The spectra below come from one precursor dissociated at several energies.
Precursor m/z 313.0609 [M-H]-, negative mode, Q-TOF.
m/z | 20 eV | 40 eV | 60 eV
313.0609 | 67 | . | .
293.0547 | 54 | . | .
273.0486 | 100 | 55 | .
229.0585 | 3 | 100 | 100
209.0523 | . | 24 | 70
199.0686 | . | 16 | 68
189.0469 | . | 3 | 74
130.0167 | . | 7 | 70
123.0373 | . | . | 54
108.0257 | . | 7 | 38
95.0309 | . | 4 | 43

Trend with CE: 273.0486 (C14H7F2N2O2-) dominant early, 229.0585 (C13H7F2N2-) dominant late.
Fragments: 293.0547 C14H8F3N2O2-; 273.0486 C14H7F2N2O2-; 229.0585 C13H7F2N2-; 209.0523 C13H6FN2-; 130.0167 C7H2N2O-; 108.0257 C6H3FN-
Formula: C14H10F4N2O2
Smiles: O=C(Nc1cccn(CC(F)(F)F)c1=O)c1ccc(F)cc1
